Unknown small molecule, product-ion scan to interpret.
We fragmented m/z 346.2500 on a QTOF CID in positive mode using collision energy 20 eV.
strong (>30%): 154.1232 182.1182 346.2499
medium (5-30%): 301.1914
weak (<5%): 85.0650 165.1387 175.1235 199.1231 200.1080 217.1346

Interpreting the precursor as [M+H]+ gives M = 346.2500 - 1.0073, i.e. 345.2427 Da.
At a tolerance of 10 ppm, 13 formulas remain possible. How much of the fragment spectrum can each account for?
C17H32FN3O3 -0.1 ppm, 94%
C18H36NO3P -1.6 ppm, 94%
C20H31N3O2 +3.2 ppm, 100%
Looks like C20H31N3O2 is the answer: fragments fit, +3.2 ppm, RDBE 7.
Key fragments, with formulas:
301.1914 C18H25N2O2+, loss of dimethylamine or ethylamine (C2H7N)
200.1080 C13H14NO+, loss of C7H18N2O
199.1231 C13H15N2+, loss of C7H17NO2
182.1182 C10H16NO2+, loss of C10H16N2
154.1232 C9H16NO+, loss of C11H16N2O
Annotation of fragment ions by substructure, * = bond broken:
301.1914 *Cc1cc(C)cc(NC(=O)C2CCCN2C(=O)C(C)(C)C)c1
182.1182 *C(=O)C1CCCN1C(=O)C(C)(C)C
154.1232 *C1CCCN1C(=O)C(C)(C)C
Structure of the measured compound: N-{3-[(dimethylamino)methyl]-5-methylphenyl}-1-(2,2-dimethylpropanoyl)pyrrolidine-2-carboxamide, C20H31N3O2, CC(C)(C)C(=O)N1CCCC1C(=O)Nc1cc(C)cc(CN(C)C)c1.
